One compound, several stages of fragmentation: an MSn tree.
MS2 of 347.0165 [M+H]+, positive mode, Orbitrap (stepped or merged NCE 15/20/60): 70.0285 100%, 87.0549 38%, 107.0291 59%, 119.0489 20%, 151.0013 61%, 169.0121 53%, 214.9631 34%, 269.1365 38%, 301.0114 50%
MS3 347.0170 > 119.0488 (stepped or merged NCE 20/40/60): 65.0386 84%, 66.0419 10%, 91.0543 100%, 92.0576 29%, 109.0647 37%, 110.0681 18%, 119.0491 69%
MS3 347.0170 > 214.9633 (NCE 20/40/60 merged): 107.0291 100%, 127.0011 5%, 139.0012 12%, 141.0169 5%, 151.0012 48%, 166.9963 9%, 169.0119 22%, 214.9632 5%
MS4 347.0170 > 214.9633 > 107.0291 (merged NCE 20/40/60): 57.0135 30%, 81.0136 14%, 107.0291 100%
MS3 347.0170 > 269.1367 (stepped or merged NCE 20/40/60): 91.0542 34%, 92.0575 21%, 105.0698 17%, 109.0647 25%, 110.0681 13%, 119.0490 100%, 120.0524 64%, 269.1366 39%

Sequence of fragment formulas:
C12H12FN2O5S2+ -(C4H8N2O3)-> C8H4FO2S2+
What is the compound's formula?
C12H11FN2O5S2
Please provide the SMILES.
NC(=O)CC(NS(=O)(=O)c1cc2cc(F)ccc2s1)C(=O)O
